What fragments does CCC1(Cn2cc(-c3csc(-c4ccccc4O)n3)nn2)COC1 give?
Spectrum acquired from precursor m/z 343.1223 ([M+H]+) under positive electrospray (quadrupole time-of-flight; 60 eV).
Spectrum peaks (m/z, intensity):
LARGE (above 30% of base peak): 68.0503 70.9958 112.0224 120.0451 136.0221 137.0062. MEDIUM (5-30%): 130.0659 149.0293 [C8H7NS+].
Collision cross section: 185.0
